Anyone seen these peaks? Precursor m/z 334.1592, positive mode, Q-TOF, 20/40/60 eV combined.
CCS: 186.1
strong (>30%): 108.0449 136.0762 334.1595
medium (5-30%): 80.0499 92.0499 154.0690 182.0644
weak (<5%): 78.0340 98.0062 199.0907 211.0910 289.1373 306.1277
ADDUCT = [M+H]+
FORMULA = C17H23N3O2S
GROUPS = amide, pyridine, thiazole
SMILES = CCOc1ncccc1CNC(=O)Cc1csc(C(C)(C)C)n1
NAME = 2-(2-tert-butyl-1,3-thiazol-4-yl)-N-[(2-ethoxypyridin-3-yl)methyl]acetamide
